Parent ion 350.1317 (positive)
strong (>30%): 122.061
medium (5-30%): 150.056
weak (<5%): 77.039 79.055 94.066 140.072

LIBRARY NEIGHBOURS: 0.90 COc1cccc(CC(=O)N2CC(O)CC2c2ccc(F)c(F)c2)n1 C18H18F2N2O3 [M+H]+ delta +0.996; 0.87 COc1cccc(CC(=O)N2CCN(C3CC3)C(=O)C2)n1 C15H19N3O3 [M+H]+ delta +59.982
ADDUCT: [M+H]+
NEUTRAL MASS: 349.1238
FORMULA: C17H17F2N3O3
PRECURSOR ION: C17H18F2N3O3+
FRAGMENTS: 77.039 C6H5+
RDBE: 10
SMILES: COc1cccc(CC(=O)N(C)CC(=O)Nc2cc(F)cc(F)c2)n1
NAME: N-(3,5-difluorophenyl)-2-[2-(6-methoxypyridin-2-yl)-N-methylacetamido]acetamide
INSTRUMENT: Bruker timsTOF Pro 2
COLLISION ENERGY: 40 eV
CCS: 181.4
